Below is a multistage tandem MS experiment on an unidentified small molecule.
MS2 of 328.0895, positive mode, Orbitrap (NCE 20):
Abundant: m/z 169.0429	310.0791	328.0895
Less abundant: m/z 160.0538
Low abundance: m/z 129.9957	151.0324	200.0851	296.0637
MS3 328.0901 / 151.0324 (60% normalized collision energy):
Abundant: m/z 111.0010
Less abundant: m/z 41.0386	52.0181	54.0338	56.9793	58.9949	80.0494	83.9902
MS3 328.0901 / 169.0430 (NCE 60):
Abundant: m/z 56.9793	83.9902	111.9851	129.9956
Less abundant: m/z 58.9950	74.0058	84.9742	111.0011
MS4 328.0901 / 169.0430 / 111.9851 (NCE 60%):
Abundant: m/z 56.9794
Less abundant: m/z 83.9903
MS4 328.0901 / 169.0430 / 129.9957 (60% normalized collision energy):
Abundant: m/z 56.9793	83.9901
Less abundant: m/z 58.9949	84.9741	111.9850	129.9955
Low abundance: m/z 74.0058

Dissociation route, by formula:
C12H18N5O2S2+, minus C5H11N3O2S gives C7H7N2S+
C12H18N5O2S2+, minus C5H9N3OS gives C7H9N2OS+, minus C3H7N gives C4H2NOS+
Ionized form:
[M+H]+
From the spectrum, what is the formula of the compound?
C12H17N5O2S2
Annotated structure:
COCCc1nsc(NC(C)CNC(=O)c2ccsn2)n1
